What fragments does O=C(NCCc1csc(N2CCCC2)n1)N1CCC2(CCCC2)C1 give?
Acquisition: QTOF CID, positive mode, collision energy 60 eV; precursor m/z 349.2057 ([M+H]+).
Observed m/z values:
224.0853: 9 (C10H14N3OS+) | 183.0764: 6 | 181.0802: 100 (C9H13N2S+) | 179.0641: 6 (C9H11N2S+) | 168.0722: 10 (C8H12N2S+) | 139.0334: 29 (C6H7N2S+) | 136.0998: 2 (C8H12N2+) | 127.0334: 4 (C5H7N2S+)
112.0224: 3 (C5H6NS+) | 97.0767: 6 (C5H9N2+) | 85.0111: 33 | 70.0656: 3 (C4H8N+)
Collision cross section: 189.2
